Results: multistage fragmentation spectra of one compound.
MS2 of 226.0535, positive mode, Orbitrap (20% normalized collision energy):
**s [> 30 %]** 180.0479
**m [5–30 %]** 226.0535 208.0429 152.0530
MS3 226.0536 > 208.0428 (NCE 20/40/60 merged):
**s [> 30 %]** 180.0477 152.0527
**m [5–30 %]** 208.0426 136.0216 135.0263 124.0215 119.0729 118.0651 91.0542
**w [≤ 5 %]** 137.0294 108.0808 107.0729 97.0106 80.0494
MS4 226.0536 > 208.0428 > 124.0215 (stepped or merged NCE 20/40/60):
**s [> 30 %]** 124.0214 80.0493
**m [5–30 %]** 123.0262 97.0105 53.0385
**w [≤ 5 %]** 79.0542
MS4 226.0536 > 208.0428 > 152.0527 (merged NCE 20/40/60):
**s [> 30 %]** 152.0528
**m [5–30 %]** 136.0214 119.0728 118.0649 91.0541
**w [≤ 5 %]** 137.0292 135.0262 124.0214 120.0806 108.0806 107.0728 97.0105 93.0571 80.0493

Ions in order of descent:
C10H12NO3S+ -(H2O)-> C10H10NO2S+ -(C4H4O2)-> C6H6NS+
C10H12NO3S+ -(H2O)-> C10H10NO2S+ -(C2O2)-> C8H10NS+
{"adduct": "[M+H]+", "formula": "C10H11NO3S", "smiles": "O=C(O)CN1C(=O)CCCc2sccc21"}
